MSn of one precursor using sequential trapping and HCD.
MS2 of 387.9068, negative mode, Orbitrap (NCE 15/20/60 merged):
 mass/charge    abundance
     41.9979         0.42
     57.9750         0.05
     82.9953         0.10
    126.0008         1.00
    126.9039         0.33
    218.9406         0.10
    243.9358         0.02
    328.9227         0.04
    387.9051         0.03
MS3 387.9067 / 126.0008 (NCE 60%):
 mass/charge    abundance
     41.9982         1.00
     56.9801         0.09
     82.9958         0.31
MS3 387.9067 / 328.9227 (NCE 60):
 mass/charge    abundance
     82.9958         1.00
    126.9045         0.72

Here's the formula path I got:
C11H7IN3OS2-, minus CHNS gives C10H6IN2OS-
Adduct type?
[M-H]-
What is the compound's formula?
C11H8IN3OS2
Canonical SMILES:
O=C(NC(=S)Nc1ccc(I)cn1)c1cccs1
